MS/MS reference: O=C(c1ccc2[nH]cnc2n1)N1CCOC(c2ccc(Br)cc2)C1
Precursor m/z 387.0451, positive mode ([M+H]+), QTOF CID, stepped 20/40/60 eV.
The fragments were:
118.0406 = 100 = C6H4N3+
119.0544 = 6
144.0837 = 9
145.0512 = 8 = C7H5N4+
145.0892 = 12 = C10H11N+
164.0484 = 8
189.0766 = 12 = C9H9N4O+
190.0957 = 4
224.0044 = 8
387.0404 = 25
Collision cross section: 185.4
